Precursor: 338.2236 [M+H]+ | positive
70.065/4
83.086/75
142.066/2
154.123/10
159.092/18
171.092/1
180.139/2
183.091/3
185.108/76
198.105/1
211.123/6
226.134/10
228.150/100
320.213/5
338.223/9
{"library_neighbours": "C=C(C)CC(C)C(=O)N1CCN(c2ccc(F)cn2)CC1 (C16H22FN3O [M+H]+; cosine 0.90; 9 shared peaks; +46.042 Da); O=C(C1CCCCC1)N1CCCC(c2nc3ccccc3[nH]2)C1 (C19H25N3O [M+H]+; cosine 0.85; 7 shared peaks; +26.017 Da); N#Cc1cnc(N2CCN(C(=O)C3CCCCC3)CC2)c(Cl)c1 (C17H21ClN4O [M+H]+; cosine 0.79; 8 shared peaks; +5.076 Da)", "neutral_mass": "337.2154", "formula": "C21H27N3O", "smiles": "c1cccc2nc(N3CCN(C(=O)C4CCCCC4)CC3)cc(C)c12", "instrument": "Bruker timsTOF Pro 2", "collision_energy": "40 eV", "ccs": "185.3"}
